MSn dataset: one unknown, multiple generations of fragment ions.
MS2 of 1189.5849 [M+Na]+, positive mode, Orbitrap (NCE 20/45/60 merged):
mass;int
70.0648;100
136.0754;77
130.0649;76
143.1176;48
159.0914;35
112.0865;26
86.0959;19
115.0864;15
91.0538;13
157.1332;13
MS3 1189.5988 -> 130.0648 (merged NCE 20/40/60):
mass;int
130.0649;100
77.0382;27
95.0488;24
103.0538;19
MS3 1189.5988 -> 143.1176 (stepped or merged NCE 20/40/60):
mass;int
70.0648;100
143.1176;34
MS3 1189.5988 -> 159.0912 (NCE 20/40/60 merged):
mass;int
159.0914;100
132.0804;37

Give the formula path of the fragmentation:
C56H78N16NaO12+ -(C47H70N15NaO12)-> C9H8N+
C56H78N16NaO12+ -(C49H63N14NaO11)-> C7H15N2O+
1. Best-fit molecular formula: C56H78N16O12
2. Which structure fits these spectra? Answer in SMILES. C(C)(C)CC(NC(=O)C(C)NC(=O)C(Cc1ccc(O)cc1)NC(=O)C(CO)NC(=O)C(Cc1c[nH]c2ccccc12)NC(=O)C(Cc1cnc[nH]1)NC(=O)C1CCC(=O)N1)C(=O)NC(CCCN=C(N)N)C(=O)N1CCCC1C(=O)NCC
3. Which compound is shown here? Alarelin
